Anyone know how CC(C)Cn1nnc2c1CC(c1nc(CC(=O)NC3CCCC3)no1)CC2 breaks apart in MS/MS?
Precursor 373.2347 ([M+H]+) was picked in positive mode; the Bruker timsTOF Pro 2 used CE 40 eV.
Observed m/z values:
LARGE (>30%) | 94.0656 150.1284 176.0826 204.0779
MEDIUM (5-30%) | 77.0396 100.0508 122.0648 126.0305 177.0777 203.0932 221.1041 249.1352
